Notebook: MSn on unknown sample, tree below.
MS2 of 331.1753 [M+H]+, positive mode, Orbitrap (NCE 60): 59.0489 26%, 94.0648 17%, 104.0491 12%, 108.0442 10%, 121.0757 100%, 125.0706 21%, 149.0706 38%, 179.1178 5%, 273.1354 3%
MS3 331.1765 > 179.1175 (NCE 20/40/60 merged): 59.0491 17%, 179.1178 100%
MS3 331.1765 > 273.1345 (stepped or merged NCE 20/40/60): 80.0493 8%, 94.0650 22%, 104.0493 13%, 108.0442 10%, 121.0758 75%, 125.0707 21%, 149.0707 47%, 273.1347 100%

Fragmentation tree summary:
C17H23N4O3+ -(C7H8N2O2)-> C10H15N2O+
C17H23N4O3+ -(C3H6O)-> C14H17N4O2+
- Give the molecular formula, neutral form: C17H22N4O3
- Write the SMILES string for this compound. COCCOc1cc(CNC(=O)C2CCc3nc[nH]c3C2)ccn1
